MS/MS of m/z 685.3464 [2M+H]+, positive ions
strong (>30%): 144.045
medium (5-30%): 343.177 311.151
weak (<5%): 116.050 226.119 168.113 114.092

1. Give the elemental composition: C18H22N4O3
2. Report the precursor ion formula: C36H45N8O6+
3. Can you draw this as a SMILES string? COCCN1C(=O)NC2CN(C(=O)c3cccc4cc[nH]c34)CCC21
4. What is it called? (3aR,7aS)-5-(1H-indole-7-carbonyl)-1-(2-methoxyethyl)-octahydro-1H-imidazo[4,5-c]pyridin-2-one
5. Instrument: Bruker timsTOF Pro 2
6. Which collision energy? 60 eV
7. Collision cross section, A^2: 249.1
